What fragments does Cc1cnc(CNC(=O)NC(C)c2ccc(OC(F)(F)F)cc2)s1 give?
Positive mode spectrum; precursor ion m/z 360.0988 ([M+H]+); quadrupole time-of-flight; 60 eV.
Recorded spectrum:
72.0034 | 2
77.0394 | 6
85.0113 | 8
103.0548 | 19
112.0220 | 100
189.0529 | 4
Collision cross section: 177.2
